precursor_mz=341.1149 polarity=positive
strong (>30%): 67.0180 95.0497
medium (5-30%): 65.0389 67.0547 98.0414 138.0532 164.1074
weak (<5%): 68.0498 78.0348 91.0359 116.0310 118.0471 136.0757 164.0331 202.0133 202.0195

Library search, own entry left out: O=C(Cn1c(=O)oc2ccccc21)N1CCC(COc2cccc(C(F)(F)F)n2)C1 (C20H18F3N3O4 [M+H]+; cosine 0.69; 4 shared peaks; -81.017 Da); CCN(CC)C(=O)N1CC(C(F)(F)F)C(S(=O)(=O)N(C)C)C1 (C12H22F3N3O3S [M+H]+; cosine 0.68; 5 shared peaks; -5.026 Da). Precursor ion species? [M+H]+. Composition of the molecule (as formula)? C13H19F3N2O3S. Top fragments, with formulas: 164.1074 C10H14NO+; 138.0532 C5H7F3N+; 136.0757 C8H10NO+; 91.0359 C4H5F2+; 67.0547 C5H7+; 67.0180 C4H3O+; 65.0389 C5H5+. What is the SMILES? CN(C)S(=O)(=O)C1CN(C(=O)C=C2CCC2)CC1C(F)(F)F. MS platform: Bruker timsTOF Pro 2. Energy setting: 60 eV. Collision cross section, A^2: 170.9.
